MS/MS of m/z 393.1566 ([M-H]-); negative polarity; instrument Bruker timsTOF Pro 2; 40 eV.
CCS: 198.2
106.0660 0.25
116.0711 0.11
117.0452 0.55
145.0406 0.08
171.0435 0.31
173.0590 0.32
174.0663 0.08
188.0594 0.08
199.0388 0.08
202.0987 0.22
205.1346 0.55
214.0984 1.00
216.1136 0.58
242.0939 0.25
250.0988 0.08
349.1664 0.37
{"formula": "C21H22N4O4", "smiles": "c1(C(=O)O)n[nH]c2ccc(C(=O)N(CCC)CC(=O)Nc3ccccc3C)cc12", "name": "5-({[(2-methylphenyl)carbamoyl]methyl}(propyl)carbamoyl)-1H-indazole-3-carboxylic acid"}
